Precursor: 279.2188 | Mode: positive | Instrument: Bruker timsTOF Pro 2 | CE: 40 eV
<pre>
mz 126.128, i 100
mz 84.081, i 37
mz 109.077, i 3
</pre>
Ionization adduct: [M+H]+
Molecule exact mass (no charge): 278.2107
MolecularFormula: C15H26N4O
What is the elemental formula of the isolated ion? C15H27N4O+
What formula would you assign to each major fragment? 126.128 C8H16N+, 84.081 C5H10N+
SMILES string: CC(C)N1CCCCC1C(=O)NCCc1nccn1C
